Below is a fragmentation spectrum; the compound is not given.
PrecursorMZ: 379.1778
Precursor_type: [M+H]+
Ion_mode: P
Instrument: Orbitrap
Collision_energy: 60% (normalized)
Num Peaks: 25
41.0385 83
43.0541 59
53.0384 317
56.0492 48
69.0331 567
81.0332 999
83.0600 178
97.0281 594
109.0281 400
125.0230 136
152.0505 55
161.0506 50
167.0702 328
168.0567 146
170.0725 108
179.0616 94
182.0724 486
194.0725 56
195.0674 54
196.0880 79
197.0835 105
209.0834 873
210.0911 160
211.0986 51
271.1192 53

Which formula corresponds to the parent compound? C18H23FN4O4
Substructures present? amide, piperazine, furan, pyrimidine, aryl fluoride
Molecular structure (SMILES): Cc1nc(N2CCN(C(=O)c3ccc(COC(C)C)o3)CC2)[nH]c(=O)c1F
Compound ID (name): 5-fluoro-6-methyl-2-(4-{5-[(propan-2-yloxy)methyl]furan-2-carbonyl}piperazin-1-yl)-3,4-dihydropyrimidin-4-one
